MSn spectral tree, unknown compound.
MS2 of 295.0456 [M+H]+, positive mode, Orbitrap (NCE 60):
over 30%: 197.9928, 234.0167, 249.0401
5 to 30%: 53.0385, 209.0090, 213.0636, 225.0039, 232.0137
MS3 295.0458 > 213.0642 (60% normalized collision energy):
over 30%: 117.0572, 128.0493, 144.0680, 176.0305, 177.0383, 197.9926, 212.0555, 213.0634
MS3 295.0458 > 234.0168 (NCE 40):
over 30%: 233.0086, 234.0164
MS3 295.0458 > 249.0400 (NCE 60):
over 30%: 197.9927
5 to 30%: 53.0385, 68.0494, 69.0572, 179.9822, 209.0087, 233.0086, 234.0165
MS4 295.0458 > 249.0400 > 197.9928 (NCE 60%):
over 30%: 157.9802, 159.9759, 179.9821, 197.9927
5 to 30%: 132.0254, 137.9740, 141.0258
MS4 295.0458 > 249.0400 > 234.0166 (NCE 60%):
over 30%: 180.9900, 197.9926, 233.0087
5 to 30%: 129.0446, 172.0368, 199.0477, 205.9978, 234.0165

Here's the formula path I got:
C11H11ClF3N2O2+ -(CH3ClO2)-> C10H8F3N2+
C11H11ClF3N2O2+ -(C2H5O2)-> C9H6ClF3N2+
C11H11ClF3N2O2+ -(CH2O2)-> C10H9ClF3N2+ -(CH6FN)-> C9H3ClF2N+
C11H11ClF3N2O2+ -(CH2O2)-> C10H9ClF3N2+ -(CH3)-> C9H6ClF3N2+
Formula: C11H10ClF3N2O2
Smiles: C1(C(=O)O)CCCN1c1ncc(C(F)(F)F)cc1Cl
